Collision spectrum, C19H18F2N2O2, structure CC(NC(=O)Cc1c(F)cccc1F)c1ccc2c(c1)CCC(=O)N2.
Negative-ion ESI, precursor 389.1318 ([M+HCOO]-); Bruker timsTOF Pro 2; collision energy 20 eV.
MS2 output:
Mass | INTENSITY
:--- | :---
149.029 | 0.146
150.038 | 0.225
172.077 | 0.686
323.119 | 1.000
324.127 | 0.022
343.127 | 0.899
Ion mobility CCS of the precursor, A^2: 196.0
